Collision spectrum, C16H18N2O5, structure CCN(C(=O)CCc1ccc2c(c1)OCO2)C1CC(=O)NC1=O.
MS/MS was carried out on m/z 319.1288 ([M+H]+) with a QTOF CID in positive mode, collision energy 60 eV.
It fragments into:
77.0380 (20) C6H5+
79.0537 (11) C6H7+
91.0545 (8) C7H7+
98.0609 (2) C5H8NO+
105.0337 (11) C7H5O+
135.0441 (100) C8H7O2+
CCS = 171.7
